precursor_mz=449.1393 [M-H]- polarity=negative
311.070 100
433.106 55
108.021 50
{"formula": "C24H23ClN4O3", "groups": "amide; methoxy; aniline nitrogen; benzene ring; imidazole; aryl chloride", "name": "HhAntag", "smiles": "COc1cc(OC)cc(C(=O)Nc2ccc(Cl)c(-c3nc4ccc(N(C)C)cc4[nH]3)c2)c1", "instrument": "Orbitrap ID-X", "collision_energy": "45% (normalized)"}
